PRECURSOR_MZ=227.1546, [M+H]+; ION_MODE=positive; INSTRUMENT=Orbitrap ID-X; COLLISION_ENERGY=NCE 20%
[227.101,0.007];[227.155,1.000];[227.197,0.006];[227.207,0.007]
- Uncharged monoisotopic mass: 226.1470
- Anyone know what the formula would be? C15H18N2
